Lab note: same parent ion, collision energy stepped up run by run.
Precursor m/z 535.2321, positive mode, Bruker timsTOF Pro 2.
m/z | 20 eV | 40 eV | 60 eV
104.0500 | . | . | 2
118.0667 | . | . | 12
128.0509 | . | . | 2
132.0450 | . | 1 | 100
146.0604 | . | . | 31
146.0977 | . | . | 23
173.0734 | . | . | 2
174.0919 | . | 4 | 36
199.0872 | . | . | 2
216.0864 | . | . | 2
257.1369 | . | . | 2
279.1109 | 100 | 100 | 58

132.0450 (C8H6NO+) becomes the base peak at high energy, while 279.1109 (C15H16N2NaO2+) holds that role at low energy.
Q: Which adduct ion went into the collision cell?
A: [2M+Na]+
Q: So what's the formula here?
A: C15H16N2O2
Q: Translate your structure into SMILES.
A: Cc1cc(C(=O)N2c3ccccc3CCC2C)no1
Q: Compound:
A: 2-methyl-1-(5-methyl-1,2-oxazole-3-carbonyl)-1,2,3,4-tetrahydroquinoline
